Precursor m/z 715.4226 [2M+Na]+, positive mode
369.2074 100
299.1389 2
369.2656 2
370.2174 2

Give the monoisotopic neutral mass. 346.2169. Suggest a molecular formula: C19H27FN4O. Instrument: Bruker timsTOF Pro 2. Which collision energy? 40 eV. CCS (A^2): 277.6.
